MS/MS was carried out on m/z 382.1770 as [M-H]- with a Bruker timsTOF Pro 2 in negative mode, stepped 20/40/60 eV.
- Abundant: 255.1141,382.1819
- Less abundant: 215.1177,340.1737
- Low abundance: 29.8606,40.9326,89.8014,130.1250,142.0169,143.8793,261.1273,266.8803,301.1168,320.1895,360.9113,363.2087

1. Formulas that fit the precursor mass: C21H25N3O4 (-0.6 ppm), C10H26F4N7O2P (+5.5 ppm), C17H29N5OS2 (+7.6 ppm); 68 CHNOPSFCl formulas within 10 ppm
2. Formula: C21H25N3O4
3. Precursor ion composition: C21H24N3O4-
4. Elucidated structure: CC(=O)N1CCC(C(=O)N2CCCC3C(=O)N(Cc4ccccc4)C(=O)C32)C1
